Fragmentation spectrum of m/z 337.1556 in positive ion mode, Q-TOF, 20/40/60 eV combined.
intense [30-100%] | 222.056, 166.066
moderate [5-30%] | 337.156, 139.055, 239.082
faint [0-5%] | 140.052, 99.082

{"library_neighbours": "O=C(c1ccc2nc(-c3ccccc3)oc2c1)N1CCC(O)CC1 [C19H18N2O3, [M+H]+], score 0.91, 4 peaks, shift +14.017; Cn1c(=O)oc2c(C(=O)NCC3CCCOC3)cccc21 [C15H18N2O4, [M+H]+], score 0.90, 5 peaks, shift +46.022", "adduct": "[M+H]+", "neutral_mass": "336.1474", "formula": "C20H20N2O3", "groups": "amide; benzene ring", "smiles": "CC1(CNC(=O)c2ccc3nc(-c4ccccc4)oc3c2)CCCO1"}
